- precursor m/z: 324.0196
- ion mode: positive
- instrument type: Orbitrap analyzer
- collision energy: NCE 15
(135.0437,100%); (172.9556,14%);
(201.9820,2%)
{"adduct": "[M+H]+", "formula": "C15H11Cl2NO3", "fragments": "172.9556 C7H3Cl2O+; 135.0437 C8H7O2+", "class": "Benzoic acids and derivatives", "groups": "amide, benzene ring, aryl chloride", "smiles": "O=C(NCc1ccc2c(c1)OCO2)c1c(Cl)cccc1Cl", "name": "Alda-1"}
